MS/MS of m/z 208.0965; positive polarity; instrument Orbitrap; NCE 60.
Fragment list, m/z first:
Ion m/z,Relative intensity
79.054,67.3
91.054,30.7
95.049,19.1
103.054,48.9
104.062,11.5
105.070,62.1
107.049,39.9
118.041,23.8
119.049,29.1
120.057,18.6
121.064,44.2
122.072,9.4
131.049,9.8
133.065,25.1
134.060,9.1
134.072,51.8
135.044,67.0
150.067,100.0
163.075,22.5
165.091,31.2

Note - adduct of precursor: [M+H]+. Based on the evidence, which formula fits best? C11H13NO3. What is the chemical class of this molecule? Organoheterocyclic compounds > Isoquinolines and derivatives. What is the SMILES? COc1cc2c(cc1OC)C(=O)NCC2. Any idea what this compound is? Corydaldine. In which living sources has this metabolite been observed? Aristolochia littoralis, Aristolochia elegans.
